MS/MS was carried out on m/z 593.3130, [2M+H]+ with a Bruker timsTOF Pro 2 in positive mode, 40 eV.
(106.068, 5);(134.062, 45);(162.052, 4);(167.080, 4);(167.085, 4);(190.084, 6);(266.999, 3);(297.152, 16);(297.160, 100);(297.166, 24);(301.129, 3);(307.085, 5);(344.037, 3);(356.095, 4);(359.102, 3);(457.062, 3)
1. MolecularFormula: C18H20N2O2
2. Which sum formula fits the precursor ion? C36H41N4O4+
3. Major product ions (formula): 297.160 C18H21N2O2+, 134.062 C8H8NO+
4. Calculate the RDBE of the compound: 10
5. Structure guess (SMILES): O=C(c1cc[nH]c1C1CC1)N1CCC(Oc2ccccc2)C1
